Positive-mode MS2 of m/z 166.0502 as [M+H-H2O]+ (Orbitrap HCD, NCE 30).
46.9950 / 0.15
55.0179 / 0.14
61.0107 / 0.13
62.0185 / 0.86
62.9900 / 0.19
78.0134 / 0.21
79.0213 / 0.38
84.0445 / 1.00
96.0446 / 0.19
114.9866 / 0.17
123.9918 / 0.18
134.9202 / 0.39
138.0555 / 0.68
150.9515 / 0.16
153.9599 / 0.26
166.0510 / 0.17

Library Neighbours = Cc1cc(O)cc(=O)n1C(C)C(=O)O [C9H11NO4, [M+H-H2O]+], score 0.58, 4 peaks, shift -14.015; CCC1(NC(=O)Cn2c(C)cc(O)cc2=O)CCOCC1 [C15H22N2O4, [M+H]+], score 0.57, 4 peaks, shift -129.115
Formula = C8H9NO4
Precursor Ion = C8H8NO3+
Smiles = Cc1cc(O)cc(=O)n1CC(=O)O
